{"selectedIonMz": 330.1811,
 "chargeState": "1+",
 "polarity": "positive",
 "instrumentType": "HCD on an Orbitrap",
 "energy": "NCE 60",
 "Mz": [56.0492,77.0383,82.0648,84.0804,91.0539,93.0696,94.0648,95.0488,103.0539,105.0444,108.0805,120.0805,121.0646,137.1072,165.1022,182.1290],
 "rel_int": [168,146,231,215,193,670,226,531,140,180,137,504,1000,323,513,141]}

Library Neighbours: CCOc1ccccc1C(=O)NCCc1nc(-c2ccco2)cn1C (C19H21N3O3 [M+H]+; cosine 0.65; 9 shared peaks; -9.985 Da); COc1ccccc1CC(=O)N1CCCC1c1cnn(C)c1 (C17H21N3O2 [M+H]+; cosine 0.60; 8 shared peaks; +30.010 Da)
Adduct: [M+H]+
Candidate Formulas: C18H23N3O3 (-0.4 ppm), C9H25FN7O3P (-0.7 ppm), C13H26F3N3OS (-3.2 ppm); 17 CHNOPSFCl formulas within 5 ppm
Formula: C18H23N3O3
Fragments: 165.1022 C9H13N2O+; 121.0646 C8H9O+; 120.0805 C8H10N+; 95.0488 C6H7O+; 93.0696 C7H9+
Diagnostic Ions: 84.0804 = tetrahydropyridinium (piperidine type)
Smiles: Cc1c(C2CCN(C(=O)C(C)Oc3ccccc3)CC2)noc1N
Name: 1-[4-(5-AMINO-4-METHYL-1,2-OXAZOL-3-YL)PIPERIDIN-1-YL]-2-PHENOXYPROPAN-1-ONE
